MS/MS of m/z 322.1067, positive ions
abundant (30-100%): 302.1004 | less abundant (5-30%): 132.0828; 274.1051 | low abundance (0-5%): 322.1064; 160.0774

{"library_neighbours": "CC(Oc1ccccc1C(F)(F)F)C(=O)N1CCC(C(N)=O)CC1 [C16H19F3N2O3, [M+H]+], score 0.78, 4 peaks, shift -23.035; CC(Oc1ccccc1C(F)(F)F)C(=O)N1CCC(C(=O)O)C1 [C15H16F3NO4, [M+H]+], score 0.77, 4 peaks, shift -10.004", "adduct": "[M+H]+", "formula": "C14H15F4NO3", "smiles": "O=C(COc1ccccc1C(F)(F)F)N1CCOC(CF)C1", "instrument": "Bruker timsTOF Pro 2", "collision_energy": "20 eV", "ccs": "164.3"}
